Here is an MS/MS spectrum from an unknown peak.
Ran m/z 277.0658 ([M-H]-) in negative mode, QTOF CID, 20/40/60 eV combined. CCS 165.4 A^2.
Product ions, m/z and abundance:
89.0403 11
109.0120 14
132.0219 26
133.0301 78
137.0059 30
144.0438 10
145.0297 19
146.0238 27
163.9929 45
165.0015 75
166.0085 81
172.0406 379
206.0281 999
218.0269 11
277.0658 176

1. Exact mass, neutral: 278.0725
2. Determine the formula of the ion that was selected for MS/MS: C13H13N2O3S-
3. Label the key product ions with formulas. 206.0281 C10H8NO2S-
4. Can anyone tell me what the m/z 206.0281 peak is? C10H8NO2S-
5. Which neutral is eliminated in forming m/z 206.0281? C3H5NO
6. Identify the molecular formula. C13H14N2O3S
7. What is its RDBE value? 8
8. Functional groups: amide, phenol, benzene ring, thiazole
9. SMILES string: n1c(-c2ccc(O)cc2O)csc1CCNC(C)=O
10. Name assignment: N-{2-[4-(2,4-dihydroxyphenyl)-1,3-thiazol-2-yl]ethyl}acetamide
